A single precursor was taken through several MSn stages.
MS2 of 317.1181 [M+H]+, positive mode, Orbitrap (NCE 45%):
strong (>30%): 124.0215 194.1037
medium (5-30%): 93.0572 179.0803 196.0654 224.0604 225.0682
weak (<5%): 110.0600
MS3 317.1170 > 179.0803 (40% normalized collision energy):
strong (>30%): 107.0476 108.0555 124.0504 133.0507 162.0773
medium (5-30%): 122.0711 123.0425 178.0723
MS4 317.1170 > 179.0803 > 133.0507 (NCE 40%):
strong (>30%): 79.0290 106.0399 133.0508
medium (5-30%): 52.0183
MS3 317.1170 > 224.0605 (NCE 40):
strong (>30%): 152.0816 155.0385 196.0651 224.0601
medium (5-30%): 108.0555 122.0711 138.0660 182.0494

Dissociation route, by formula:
C14H17N6OS+ -(C7H8NS)-> C7H9N5O+ -(CH4NO)-> C6H5N4+
C14H17N6OS+ -(C6H7N)-> C8H10N5OS+
Determine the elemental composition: C14H16N6OS
Can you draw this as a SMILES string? c1ccnc(CSc2nnc(-c3cn(C)nc3OC)n2C)c1
